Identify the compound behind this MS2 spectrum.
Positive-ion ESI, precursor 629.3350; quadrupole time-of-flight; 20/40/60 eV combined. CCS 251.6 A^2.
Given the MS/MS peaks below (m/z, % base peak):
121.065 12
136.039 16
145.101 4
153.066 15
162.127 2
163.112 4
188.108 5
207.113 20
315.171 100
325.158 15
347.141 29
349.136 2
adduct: [2M+H]+
formula: C18H22N2O3
groups: amide, methoxy, benzene ring, pyridine
name: N-[2-(2-methoxyphenyl)-2-methylpropyl]-1-methyl-2-oxo-1,2-dihydropyridine-4-carboxamide
smiles: COc1ccccc1C(C)(C)CNC(=O)c1ccn(C)c(=O)c1
